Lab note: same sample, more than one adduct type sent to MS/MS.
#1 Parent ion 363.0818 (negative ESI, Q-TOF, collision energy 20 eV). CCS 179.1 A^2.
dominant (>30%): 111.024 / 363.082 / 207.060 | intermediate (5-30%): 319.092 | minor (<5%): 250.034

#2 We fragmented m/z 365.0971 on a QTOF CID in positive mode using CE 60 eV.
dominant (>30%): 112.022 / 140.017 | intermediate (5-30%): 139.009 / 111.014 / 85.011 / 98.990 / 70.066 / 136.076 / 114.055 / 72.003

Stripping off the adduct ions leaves 364.0891 from 363.0818 as [M-H]-, 364.0898 from 365.0971 as [M+H]+.
Which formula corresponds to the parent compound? C17H17FN2O4S. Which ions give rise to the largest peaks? from the [M+H]+ precursor, 114.055 C5H8NO2+; 111.014 C5H5NS+; 70.066 C4H8N+. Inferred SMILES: Cc1nc(COc2ccc(F)cc2)sc1C(=O)N1CCCC1C(=O)O.
